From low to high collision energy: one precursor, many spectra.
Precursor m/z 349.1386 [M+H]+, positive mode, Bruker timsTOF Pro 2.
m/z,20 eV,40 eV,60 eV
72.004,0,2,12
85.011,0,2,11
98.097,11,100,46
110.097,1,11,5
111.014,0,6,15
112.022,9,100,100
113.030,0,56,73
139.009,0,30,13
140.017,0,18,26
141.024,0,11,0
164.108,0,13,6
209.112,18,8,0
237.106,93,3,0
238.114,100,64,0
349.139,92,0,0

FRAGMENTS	141.024 C6H7NOS+, 140.017 C6H6NOS+, 113.030 C5H7NS+, 112.022 C5H6NS+, 111.014 C5H5NS+, 110.097 C7H12N+, 98.097 C6H12N+
FORMULA	C18H21FN2O2S
SMILES	Cc1nc(COc2ccc(F)cc2)sc1C(=O)N1CCC(C)CC1
NAME	1-{2-[(4-fluorophenoxy)methyl]-4-methyl-1,3-thiazole-5-carbonyl}-4-methylpiperidine
